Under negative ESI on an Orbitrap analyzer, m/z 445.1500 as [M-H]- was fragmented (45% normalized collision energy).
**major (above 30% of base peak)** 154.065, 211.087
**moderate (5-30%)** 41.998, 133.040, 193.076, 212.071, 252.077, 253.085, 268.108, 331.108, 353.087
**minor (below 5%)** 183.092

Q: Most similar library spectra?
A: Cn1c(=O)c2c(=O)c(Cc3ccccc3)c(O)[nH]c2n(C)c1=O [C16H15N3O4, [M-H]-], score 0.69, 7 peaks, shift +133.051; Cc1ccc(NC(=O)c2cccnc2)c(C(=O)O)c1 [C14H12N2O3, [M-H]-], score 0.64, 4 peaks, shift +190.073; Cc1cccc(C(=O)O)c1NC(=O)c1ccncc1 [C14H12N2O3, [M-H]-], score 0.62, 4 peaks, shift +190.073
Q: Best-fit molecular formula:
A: C24H22N4O5
Q: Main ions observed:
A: 353.087 C17H13N4O5-; 268.108 C15H14N3O2-; 252.077 C14H10N3O2-; 41.998 CNO-
Q: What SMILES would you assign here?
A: Cn1c(=O)c2cc(C(=O)Nc3ccc4c(c3)OCCO4)n(Cc3ccccc3)c2n(C)c1=O
